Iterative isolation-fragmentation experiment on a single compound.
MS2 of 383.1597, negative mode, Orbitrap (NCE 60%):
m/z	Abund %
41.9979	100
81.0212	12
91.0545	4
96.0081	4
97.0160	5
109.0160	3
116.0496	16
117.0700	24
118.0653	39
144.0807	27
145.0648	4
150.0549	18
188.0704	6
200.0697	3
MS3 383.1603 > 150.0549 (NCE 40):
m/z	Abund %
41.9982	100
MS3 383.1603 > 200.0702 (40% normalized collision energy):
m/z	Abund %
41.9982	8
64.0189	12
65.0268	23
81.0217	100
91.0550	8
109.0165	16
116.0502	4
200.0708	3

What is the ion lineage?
C21H23N2O5- -(C13H15NO3)-> C8H8NO2-
C21H23N2O5- -(C9H13NO3)-> C12H10NO2-
ADDUCT: [M-H]-
FORMULA: C21H24N2O5
SMILES: COC(=O)C(Cc1ccccc1)NC(=O)CCNC(=O)c1cccc(OC)c1
